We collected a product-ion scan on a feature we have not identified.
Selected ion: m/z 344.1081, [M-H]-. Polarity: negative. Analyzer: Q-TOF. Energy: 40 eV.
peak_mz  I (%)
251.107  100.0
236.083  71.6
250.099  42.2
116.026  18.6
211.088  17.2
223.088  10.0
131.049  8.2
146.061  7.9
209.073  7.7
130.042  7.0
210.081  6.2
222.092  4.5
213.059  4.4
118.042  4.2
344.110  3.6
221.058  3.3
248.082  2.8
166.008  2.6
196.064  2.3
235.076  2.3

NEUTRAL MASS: 345.1147
FORMULA: C17H19N3O3S
GROUPS: aniline nitrogen; sulfonamide; benzene ring; pyrazole
SMILES: CCOc1cc(C)c(S(=O)(=O)Nc2ccc3cn[nH]c3c2)cc1C
